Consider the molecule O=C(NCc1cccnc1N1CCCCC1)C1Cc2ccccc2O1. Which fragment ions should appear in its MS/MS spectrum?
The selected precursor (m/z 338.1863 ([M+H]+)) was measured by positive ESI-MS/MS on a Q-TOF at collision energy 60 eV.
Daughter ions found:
91.055 50
92.051 360
107.061 59
119.061 65
121.077 63
130.066 41
131.063 151
132.069 227
145.077 39
146.084 54
147.093 999
161.108 89
163.124 95
173.108 26
175.124 121
CCS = 181.3
